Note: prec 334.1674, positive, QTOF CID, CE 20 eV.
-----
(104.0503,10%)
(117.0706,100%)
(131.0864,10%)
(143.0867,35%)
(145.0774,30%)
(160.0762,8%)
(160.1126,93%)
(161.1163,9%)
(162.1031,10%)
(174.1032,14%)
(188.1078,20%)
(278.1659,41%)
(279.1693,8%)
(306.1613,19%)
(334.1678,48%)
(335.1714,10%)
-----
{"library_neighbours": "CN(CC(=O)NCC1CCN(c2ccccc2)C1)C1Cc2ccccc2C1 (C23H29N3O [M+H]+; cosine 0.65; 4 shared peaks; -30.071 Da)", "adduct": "[M+H]+", "formula": "C19H19N5O", "smiles": "c1(-c2nnn(C(C)C(=O)NCC3Cc4ccccc43)n2)ccccc1"}
